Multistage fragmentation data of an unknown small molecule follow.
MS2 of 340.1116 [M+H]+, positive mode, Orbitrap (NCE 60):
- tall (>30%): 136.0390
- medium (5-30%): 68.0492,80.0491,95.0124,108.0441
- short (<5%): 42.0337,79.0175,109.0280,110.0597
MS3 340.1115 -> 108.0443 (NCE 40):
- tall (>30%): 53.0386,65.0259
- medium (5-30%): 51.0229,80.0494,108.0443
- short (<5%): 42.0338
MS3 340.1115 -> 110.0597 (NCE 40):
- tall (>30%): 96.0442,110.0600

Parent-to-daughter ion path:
C18H18N3O2S+ -(C12H12N2OS)-> C6H6NO+
C18H18N3O2S+ -(C12H10N2OS)-> C6H8NO+
- Best-fit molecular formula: C18H17N3O2S
- Tentative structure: Cc1ccc(-c2nc(NC(=O)c3ccc(=O)n(C)c3)sc2C)cc1
